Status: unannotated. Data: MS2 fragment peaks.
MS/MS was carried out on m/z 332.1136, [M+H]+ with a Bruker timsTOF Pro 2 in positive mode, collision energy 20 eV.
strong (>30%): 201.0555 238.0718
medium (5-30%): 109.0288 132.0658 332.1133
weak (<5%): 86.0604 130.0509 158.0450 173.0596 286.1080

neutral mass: 331.1056
precursor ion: C17H18NO6+
fragments: 286.1080 C16H16NO4+, 238.0718 C11H12NO5+, 201.0555 C12H9O3+, 132.0658 C5H10NO3+, 130.0509 C5H8NO3+, 109.0288 C6H5O2+
neutral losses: CH2O2 (formic acid (or H2O + CO)) to 286.1080
formula: C17H17NO6
smiles: O=C(O)C1CN(C(=O)c2occc2COc2ccccc2)CCO1
